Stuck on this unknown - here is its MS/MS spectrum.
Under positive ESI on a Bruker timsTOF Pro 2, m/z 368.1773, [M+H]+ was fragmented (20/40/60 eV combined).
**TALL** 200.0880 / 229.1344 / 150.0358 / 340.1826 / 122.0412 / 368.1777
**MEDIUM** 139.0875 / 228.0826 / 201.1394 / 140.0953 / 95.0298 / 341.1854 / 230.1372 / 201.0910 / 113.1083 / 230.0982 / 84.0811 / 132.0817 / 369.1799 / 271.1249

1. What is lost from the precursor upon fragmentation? CO (carbon monoxide) to 340.1826
2. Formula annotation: C21H22FN3O2
3. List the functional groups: amide, lactam, tertiary amine, benzene ring, piperazine, aryl fluoride
4. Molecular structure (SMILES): O=C(Nc1ccc(F)cc1)C(c1ccccc1)N1CCN(C2CC2)C(=O)C1
